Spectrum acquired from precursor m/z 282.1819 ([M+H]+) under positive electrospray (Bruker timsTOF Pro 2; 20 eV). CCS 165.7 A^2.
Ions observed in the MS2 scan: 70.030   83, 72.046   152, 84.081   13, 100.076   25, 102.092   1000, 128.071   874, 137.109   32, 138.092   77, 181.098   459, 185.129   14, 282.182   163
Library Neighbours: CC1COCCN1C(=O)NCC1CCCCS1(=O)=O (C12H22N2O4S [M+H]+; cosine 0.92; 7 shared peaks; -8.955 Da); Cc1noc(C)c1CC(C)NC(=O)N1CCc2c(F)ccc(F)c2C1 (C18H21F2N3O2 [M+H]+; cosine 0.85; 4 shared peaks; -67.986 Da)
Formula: C14H23N3O3
Precursor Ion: C14H24N3O3+
Fragments: 181.098 C9H13N2O2+; 138.092 C8H12NO+; 137.109 C8H13N2+; 128.071 C6H10NO2+; 102.092 C5H12NO+; 72.046 C3H6NO+; 70.030 C3H4NO+
Groups: urea; morpholine
Smiles: C1COCC(C)N1C(=O)NCC(C)c1c(C)noc1C
